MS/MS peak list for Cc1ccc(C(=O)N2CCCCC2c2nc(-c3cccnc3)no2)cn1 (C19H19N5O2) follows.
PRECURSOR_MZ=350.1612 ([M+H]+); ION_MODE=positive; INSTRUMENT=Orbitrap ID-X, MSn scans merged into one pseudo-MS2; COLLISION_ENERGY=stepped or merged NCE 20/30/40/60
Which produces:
42.034 3 C2H4N+
51.023 6 C4H3+
65.038 42 C5H5+
92.049 52 C6H6N+
105.044 3 C6H5N2+
110.060 21 C6H8NO+
120.044 100 C7H6NO+
203.118 23 C12H15N2O+
350.160 59 C19H20N5O2+
